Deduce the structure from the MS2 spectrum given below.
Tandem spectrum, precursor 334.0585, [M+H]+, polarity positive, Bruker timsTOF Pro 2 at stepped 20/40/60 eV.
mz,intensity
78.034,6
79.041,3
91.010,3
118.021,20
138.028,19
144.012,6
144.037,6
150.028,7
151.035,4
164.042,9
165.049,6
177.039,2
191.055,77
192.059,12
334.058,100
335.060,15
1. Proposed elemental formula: C11H10F3N5O2S
2. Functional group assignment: sulfonamide, pyridine, trifluoromethyl
3. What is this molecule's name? 3-{[3-(trifluoromethyl)-5H,6H,7H,8H-[1,2,4]triazolo[4,3-a]pyrazin-7-yl]sulfonyl}pyridine
4. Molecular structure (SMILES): O=S(=O)(c1cccnc1)N1CCn2c(nnc2C(F)(F)F)C1
